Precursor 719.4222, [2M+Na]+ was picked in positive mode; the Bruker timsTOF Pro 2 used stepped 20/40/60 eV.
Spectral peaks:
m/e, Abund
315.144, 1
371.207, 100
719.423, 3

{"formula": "C18H28N4O3", "smiles": "CC(=O)N1CCOC2CCN(C(=O)c3cn(C(C)(C)C)nc3C)CC21", "name": "1-[6-(1-tert-butyl-3-methyl-1H-pyrazole-4-carbonyl)-octahydro-2H-pyrido[4,3-b][1,4]oxazin-4-yl]ethan-1-one"}
